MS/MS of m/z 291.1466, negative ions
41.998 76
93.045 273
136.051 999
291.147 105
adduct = [M-H]-
neutral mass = 292.1535
formula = C14H20N4O3
diagnostic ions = 41.998 = cyanate
name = 5-{[(2,2-dimethyloxan-4-yl)carbamoyl]amino}pyridine-2-carboxamide
smiles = CC1(C)CC(NC(=O)Nc2ccc(C(N)=O)nc2)CCO1
instrument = Orbitrap ID-X
collision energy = stepped or merged NCE 20/30/60
